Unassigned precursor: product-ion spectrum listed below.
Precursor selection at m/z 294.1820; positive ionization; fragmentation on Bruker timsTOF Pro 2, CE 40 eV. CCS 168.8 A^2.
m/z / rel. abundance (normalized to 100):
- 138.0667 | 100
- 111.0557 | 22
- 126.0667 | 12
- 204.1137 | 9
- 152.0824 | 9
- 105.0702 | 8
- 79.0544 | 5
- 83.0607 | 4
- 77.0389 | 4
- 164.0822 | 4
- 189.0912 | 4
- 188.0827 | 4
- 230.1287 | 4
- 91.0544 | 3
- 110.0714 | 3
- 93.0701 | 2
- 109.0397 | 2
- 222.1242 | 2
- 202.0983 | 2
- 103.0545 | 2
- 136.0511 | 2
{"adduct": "[M+H]+", "formula": "C15H23N3O3", "smiles": "C12(CCN(c3nccn(C)c3=O)CC1)C(O)CC2OCC"}
